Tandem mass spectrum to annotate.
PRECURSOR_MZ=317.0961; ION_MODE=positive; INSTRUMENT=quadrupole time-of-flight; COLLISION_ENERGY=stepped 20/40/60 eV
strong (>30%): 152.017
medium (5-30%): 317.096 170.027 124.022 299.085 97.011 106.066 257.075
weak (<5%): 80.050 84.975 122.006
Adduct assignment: [M+H]+. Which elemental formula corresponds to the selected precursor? C16H17N2O3S+. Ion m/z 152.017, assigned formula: C7H6NOS+. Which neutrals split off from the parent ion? H2O (water) to 299.085; C2H4O2 (acetic acid) to 257.075. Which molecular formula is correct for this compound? C16H16N2O3S. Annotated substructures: carboxylic acid, amide, benzene ring, thiazole. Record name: 3-[4-(2-cyclopropyl-1,3-thiazole-4-amido)phenyl]propanoic acid. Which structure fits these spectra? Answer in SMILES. O=C(O)CCc1ccc(NC(=O)c2csc(C3CC3)n2)cc1.
